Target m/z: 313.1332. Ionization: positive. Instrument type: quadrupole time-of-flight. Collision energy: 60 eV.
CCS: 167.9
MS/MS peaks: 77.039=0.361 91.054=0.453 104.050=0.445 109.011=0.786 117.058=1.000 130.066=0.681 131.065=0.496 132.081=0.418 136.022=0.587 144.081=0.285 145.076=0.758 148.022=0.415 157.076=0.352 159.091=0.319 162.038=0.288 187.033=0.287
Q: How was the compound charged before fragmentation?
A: [M+H]+
Q: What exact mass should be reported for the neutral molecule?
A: 312.1256
Q: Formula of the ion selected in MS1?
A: C13H21N4O3S+
Q: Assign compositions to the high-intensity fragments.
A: 136.022 C7H6NS+; 130.066 C9H8N+; 117.058 C8H7N+
Q: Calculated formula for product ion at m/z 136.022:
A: C7H6NS+
Q: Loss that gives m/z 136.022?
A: C6H15N3O3
Q: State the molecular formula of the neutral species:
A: C13H20N4O3S
Q: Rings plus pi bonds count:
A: 6
Q: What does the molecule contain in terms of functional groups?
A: amide; tertiary amine; aniline nitrogen; sulfonamide; benzene ring; piperazine
Q: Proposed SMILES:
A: CNS(=O)(=O)c1ccccc1N1CCN(CC(N)=O)CC1
